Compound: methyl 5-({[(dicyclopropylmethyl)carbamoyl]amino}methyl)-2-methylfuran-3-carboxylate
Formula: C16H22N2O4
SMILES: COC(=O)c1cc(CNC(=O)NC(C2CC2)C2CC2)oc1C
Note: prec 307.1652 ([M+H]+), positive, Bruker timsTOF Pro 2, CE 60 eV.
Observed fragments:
s (> 30 %): 121.029
m (5–30 %): 77.039	79.018	91.055	93.034	93.070	95.086
w (≤ 5 %): 67.056
Collision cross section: 173.9
